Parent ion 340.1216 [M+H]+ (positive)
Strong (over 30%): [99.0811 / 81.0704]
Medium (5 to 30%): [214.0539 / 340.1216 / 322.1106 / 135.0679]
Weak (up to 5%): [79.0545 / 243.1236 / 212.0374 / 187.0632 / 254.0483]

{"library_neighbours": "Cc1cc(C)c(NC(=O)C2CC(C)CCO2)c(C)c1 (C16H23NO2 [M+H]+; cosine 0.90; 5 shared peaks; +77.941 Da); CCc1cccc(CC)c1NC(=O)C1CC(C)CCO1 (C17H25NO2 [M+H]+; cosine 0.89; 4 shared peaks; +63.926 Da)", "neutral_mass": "339.1140", "formula": "C16H21NO5S", "fragments": "322.1106 C16H20NO4S+, 214.0539 C9H12NO3S+, 135.0679 C8H9NO+, 99.0811 C6H11O+, 81.0704 C6H9+, 79.0545 C6H7+", "smiles": "CC1(C)CCC(C(=O)N2CCOc3ccc(S(C)(=O)=O)cc32)O1", "instrument": "Bruker timsTOF Pro 2", "collision_energy": "20 eV", "ccs": "179.0"}
